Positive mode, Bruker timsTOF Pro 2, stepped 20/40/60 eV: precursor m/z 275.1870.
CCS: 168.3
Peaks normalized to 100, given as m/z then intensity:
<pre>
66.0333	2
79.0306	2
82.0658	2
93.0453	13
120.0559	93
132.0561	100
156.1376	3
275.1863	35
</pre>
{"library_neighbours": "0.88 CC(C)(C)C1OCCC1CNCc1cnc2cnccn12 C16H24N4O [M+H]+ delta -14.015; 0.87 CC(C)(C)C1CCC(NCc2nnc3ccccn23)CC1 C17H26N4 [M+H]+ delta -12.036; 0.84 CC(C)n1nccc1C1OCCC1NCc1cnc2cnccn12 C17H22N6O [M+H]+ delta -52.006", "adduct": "[M+H]+", "formula": "C15H22N4O", "smiles": "CC(C)C1OCCC1CNCc1cnc2cnccn12", "name": "({imidazo[1,2-a]pyrazin-3-yl}methyl)({[(2R,3R)-2-(propan-2-yl)oxolan-3-yl]methyl})amine"}
